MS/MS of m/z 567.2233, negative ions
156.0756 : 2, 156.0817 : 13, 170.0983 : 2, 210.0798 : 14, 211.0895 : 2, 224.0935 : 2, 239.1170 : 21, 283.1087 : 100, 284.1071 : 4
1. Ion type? [2M-H]-
2. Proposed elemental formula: C16H16N2O3
3. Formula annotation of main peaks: 283.1087 C16H15N2O3-, 156.0817 C11H10N-
4. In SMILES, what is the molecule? Cc1ccc2cc(C(=O)NC3(C(=O)O)CC3)c(C)nc2c1
5. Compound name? 1-(2,7-dimethylquinoline-3-amido)cyclopropane-1-carboxylic acid
6. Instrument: Bruker timsTOF Pro 2
7. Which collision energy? 20/40/60 eV combined
8. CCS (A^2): 235.3
